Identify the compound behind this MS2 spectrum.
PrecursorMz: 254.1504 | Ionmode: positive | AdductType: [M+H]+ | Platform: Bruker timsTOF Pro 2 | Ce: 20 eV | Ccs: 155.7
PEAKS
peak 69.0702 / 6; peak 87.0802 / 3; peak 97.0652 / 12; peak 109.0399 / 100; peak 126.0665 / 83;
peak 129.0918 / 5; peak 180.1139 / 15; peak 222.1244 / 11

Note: [M+H]+ assumed; M = 254.1504 - 1.0073 = 253.1431 Da.
My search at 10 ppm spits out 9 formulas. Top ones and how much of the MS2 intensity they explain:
C12H19N3O3 +1.9 ppm, 100%
C10H24NO4P -4.6 ppm, 95%
C11H24ClNO3 -5.3 ppm, 55%
C10H16FN7 -7.9 ppm, 93%
C12H19F4N -8.8 ppm, 44%
Formula C12H19N3O3 matches the most product ion signal (+1.9 ppm, 5 rings plus double bonds).
Annotated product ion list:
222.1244 C11H16N3O2+, loss of methanol (CH4O)
180.1139 C9H14N3O+, loss of C3H6O2 (methyl acetate or propionic acid)
129.0918 C7H13O2+, loss of C5H7N3O
126.0665 C5H8N3O+, loss of C7H12O2
109.0399 C5H5N2O+, loss of C7H15NO2
97.0652 C6H9O+, loss of C6H11N3O2
69.0702 C5H9+, loss of C7H11N3O3
Possible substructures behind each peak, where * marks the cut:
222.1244 *C(=O)CC(C)(CC)NC(=O)c1cc(C)n[nH]1
180.1139 *C(C)(CC)NC(=O)c1cc(C)n[nH]1
129.0918 *C(C)(CC)CC(=O)OC
126.0665 *NC(=O)c1cc(C)n[nH]1
Compound: methyl 3-methyl-3-[(3-methyl-1H-pyrazol-5-yl)formamido]pentanoate. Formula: C12H19N3O3. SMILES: CCC(C)(CC(=O)OC)NC(=O)c1cc(C)n[nH]1.
